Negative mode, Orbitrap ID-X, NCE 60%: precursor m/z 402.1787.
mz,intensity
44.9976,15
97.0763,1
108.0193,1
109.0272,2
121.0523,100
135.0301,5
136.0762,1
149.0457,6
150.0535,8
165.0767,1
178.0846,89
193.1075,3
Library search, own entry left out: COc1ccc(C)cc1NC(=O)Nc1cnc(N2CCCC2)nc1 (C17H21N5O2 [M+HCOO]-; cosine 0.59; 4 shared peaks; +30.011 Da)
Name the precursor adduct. [M+HCOO]-
Give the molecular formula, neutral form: C18H23N5O3
Which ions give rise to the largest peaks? 121.0523 C5H5N4-
In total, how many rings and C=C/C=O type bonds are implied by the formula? 10
Tentative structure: COc1ccc(NC(=O)Nc2cnc(OC)nc2N2CCCC2)c(C)c1
